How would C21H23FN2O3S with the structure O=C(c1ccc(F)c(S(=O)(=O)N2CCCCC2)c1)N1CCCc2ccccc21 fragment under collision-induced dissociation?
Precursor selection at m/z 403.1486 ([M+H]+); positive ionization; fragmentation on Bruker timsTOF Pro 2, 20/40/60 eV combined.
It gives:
403.149 100
84.081 31
123.025 22
228.082 20
270.060 16
95.029 14
139.020 11
186.987 10
254.098 5
122.016 3
200.052 3
132.045 3
151.031 3
83.073 3
226.066 3
250.054 2
CCS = 192.1
